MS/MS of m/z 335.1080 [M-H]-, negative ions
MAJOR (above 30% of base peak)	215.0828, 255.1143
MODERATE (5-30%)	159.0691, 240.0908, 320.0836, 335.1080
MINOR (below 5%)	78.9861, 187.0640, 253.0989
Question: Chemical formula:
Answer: C16H20N2O4S
Question: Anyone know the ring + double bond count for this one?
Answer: 8
Question: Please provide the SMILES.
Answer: CC1(C)C(=O)Nc2ccc(C(=O)N3CCC(S(C)(=O)=O)C3)cc21
Question: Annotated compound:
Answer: 5-(3-methanesulfonylpyrrolidine-1-carbonyl)-3,3-dimethyl-2,3-dihydro-1H-indol-2-one
Question: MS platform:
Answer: Bruker timsTOF Pro 2
Question: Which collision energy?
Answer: 40 eV
Question: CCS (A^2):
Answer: 184.8
